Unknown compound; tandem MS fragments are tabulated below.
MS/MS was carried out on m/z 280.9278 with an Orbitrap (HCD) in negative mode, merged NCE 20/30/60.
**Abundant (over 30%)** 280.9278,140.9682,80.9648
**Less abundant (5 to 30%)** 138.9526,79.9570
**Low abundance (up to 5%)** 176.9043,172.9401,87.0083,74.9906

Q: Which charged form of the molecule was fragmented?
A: [M-H]-
Q: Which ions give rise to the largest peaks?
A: 140.9682 C2H5O3S2-; 138.9526 C2H3O3S2-; 80.9648 HO3S-; 79.9570 O3S-
Q: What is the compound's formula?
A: C4H10O6S4
Q: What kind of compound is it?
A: Organic sulfonic acids and derivatives / Organosulfonic acids and derivatives
Q: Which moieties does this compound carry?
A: sulfonic acid
Q: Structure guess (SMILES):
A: C(CSSCCS(=O)(=O)O)S(=O)(=O)O
